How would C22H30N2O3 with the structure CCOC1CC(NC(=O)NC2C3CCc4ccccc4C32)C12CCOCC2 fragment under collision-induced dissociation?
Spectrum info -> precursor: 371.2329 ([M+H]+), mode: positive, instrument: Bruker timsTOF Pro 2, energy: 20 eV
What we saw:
Strong, >30%: 160.113 | Medium, 5-30%: 143.086; 186.149; 212.129; 371.233 | Weak, <5%: 123.081; 140.107
